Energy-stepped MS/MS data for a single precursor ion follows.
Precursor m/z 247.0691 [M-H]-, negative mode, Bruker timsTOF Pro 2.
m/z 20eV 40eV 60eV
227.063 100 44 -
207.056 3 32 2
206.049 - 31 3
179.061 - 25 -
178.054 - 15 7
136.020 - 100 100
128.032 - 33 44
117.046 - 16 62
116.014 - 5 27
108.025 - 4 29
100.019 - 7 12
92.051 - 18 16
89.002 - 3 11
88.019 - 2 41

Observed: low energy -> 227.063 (C13H8FN2O-) base peak; high energy -> 136.020 (C7H3FNO-) base peak.
Label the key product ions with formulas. 227.063 C13H8FN2O-, 207.056 C13H7N2O-, 179.061 C12H7N2-, 136.020 C7H3FNO-, 128.032 C6H4F2N-, 117.046 C7H5N2-, 116.014 C7H2NO-, 108.025 C6H3FN-
Write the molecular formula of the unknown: C13H10F2N2O
Predicted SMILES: Cc1ncccc1C(=O)Nc1cccc(F)c1F
